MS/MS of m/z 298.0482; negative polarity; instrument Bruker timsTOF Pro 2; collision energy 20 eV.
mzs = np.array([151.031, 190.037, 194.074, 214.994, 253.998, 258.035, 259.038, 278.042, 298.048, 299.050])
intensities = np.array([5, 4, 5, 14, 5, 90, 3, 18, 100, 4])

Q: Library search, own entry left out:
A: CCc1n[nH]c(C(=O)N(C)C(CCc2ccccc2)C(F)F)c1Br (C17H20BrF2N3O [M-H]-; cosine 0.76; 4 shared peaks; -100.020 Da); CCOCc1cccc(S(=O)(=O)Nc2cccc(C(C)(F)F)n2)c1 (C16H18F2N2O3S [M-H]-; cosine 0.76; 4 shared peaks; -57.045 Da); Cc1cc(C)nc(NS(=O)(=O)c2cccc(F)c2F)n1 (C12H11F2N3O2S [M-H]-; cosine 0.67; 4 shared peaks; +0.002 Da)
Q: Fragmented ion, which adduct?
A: [M-H]-
Q: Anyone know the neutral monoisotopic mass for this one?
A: 299.0551
Q: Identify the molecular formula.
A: C9H12F3N3O3S
Q: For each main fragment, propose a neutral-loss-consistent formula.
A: 278.042 C9H10F2N3O3S-, 258.035 C9H9FN3O3S-, 253.998 C7H5F3N2O3S-, 214.994 C7H4FN2O3S-, 151.031 C7H4FN2O-
Q: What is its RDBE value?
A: 4
Q: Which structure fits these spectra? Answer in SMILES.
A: CN(C)S(=O)(=O)c1c[nH]c(C(=O)NCC(F)(F)F)c1
